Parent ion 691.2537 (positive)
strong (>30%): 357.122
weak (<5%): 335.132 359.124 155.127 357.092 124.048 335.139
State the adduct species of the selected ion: [2M+Na]+
Elemental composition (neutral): C20H18N2O3
What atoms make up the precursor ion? C40H36N4NaO6+
Instrument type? Bruker timsTOF Pro 2
Energy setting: stepped 20/40 eV
CCS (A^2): 287.4
